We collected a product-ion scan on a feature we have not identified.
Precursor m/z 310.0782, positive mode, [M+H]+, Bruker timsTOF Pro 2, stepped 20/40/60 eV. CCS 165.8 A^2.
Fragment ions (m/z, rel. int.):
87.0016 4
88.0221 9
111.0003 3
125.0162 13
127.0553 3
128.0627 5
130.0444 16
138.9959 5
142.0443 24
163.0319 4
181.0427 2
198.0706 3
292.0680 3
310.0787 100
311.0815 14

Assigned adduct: [M+H]+. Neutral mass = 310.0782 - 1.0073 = 309.0709 Da.
Accurate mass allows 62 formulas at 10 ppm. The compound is C14H16ClN3OS (+2.1 ppm, 8 rings plus double bonds).
The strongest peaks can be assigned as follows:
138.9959 C5H3N2OS+, loss of C9H14ClN
130.0444 C4H8N3S+, loss of C10H9ClO
128.0627 C10H8+, loss of C4H9ClN3OS
125.0162 C5H5N2S+, loss of C9H12ClNO
87.0016 C2H3N2S+, loss of C12H14ClNO
Q: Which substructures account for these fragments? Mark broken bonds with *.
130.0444 *N(*)c1nc(CC)ns1
87.0016 *c1nsc(*)n1
So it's n1sc(N2CCC(O)C2c2ccc(Cl)cc2)nc1CC, which fits C14H16ClN3OS.
